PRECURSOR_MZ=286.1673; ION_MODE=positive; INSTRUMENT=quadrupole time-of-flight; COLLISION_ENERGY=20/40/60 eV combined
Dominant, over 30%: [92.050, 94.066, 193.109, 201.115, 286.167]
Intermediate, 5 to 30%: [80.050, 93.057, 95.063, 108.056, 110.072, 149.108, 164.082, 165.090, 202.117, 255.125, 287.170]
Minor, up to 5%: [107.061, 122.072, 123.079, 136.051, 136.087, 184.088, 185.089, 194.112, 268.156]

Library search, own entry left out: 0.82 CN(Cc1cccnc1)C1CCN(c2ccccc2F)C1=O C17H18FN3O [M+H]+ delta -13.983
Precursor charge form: [M+H]+
What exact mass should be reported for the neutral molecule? 285.1590
Candidate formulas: C14H24ClN3O (-2.7 ppm), C15H19N5O (+3.7 ppm), C12H23N5OS (-8.1 ppm), C12H25F2NO2S (+9.2 ppm); 14 CHNOPSFCl formulas within 10 ppm
Anyone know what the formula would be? C15H19N5O
Annotated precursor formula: C15H20N5O+
Deduced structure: CN(Cc1cccnc1)C1CCN(c2cnn(C)c2)C1=O
